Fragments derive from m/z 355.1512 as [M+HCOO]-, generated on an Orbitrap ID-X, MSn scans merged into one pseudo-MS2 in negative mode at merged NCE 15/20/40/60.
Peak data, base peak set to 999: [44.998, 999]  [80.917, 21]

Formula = C15H22N2O5
Smiles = COC(=O)C1CC(O)CN1C(=O)C(c1cc(C)no1)C(C)C
